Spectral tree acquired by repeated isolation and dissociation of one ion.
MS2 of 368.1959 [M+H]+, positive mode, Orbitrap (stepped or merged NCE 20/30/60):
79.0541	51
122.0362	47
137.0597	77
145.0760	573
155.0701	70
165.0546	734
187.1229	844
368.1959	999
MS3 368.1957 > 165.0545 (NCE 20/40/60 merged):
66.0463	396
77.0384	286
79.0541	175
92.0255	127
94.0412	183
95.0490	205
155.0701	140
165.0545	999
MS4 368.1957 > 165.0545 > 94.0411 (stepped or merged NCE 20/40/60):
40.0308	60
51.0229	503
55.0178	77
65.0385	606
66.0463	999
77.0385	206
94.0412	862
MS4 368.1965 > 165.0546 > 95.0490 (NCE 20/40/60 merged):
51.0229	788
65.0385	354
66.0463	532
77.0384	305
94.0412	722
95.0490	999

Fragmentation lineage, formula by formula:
C21H26N3O3+ -(C12H17N3)-> C9H9O3+ -(C3H3O2)-> C6H6O+
C21H26N3O3+ -(C12H17N3)-> C9H9O3+ -(C3H2O2)-> C6H7O+
{"formula": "C21H25N3O3", "smiles": "CCCn1c(C(C)NC(=O)c2ccc(OC)c(OC)c2)nc2ccccc21"}
